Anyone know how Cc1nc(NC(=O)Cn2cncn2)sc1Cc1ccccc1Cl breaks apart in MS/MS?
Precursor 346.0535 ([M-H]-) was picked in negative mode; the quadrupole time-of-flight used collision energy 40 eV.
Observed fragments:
-----
[68.027:8]
[80.025:13]
[108.021:79]
[112.011:100]
[150.042:49]
[162.012:4]
[201.050:26]
[203.038:5]
[237.026:27]
[346.054:5]
-----
